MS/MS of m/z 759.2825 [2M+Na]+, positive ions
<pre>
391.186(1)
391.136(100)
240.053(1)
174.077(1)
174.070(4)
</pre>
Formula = C17H19F3N4O2
Fragments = 174.070 C6H11F2NNaO+
Smiles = Cn1nc(NC(=O)N2CC(F)(F)CC2(C)CO)cc1-c1ccc(F)cc1
Instrument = Bruker timsTOF Pro 2
Collision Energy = stepped 20/40/60 eV
Ccs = 279.7
